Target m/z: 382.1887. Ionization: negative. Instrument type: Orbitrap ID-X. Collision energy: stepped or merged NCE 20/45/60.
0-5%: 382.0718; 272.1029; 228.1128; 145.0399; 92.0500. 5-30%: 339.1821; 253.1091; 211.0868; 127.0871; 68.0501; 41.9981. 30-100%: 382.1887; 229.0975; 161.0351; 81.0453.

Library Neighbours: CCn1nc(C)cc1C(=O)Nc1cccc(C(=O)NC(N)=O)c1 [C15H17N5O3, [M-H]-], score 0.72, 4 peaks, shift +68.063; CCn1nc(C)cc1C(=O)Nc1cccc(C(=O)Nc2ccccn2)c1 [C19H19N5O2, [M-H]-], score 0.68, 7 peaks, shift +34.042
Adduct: [M-H]-
Candidate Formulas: C12H27ClFN9O2 (-0.1 ppm), C20H25N5O3 (+0.6 ppm), C15H28F3N5OS (-1.8 ppm); 26 CHNOPSFCl formulas within 5 ppm
Formula: C20H25N5O3
Fragments: 229.0975 C13H13N2O2-, 161.0351 C8H5N2O2-, 81.0453 C4H5N2-
Diagnostic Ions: 41.9981 = cyanate
Smiles: c1cccc(NC(=O)c2cc(C)nn2CC)c1C(=O)N1CCC(C(N)=O)CC1
